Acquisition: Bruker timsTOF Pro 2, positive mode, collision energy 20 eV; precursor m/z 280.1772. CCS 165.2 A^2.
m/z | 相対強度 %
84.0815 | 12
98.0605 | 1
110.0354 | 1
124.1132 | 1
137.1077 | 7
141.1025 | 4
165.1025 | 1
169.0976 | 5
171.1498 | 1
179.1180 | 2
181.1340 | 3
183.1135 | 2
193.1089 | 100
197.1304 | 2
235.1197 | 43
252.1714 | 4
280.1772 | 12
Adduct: [M+H]+
Formula: C13H21N5O2
Smiles: CCNC(=O)CC1CCCCN1C(=O)c1cnnn1C
